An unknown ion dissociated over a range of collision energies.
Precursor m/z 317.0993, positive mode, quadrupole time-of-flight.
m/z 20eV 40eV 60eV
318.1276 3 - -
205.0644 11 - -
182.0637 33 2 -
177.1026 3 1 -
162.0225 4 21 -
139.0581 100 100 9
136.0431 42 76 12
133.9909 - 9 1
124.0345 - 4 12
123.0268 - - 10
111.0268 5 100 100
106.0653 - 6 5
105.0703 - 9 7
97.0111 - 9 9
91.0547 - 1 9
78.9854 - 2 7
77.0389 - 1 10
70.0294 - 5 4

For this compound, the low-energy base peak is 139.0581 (C8H11S+) and the high-energy base peak is 111.0268 (C6H7S+).
The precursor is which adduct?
[M+H]+
Can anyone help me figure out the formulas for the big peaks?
205.0644 C7H13N2O3S+, 182.0637 C9H12NOS+, 162.0225 C5H8NO3S+, 139.0581 C8H11S+, 136.0431 C4H10NO2S+, 124.0345 C7H8S+, 123.0268 C7H7S+, 111.0268 C6H7S+
Which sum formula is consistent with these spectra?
C13H20N2O3S2
What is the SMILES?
Cc1ccc(CC(C)NC(=O)N2CCS(=O)(=O)CC2)s1
